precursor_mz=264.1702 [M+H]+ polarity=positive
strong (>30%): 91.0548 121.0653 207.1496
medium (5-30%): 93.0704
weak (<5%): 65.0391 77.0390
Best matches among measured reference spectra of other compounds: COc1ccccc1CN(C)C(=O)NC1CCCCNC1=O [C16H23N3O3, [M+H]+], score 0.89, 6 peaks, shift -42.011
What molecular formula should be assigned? C14H21N3O2
Molecular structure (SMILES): CNC(=O)N1CCN(Cc2ccccc2OC)CC1
Instrument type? Bruker timsTOF Pro 2
Which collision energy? stepped 20/40/60 eV
Collision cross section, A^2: 160.3
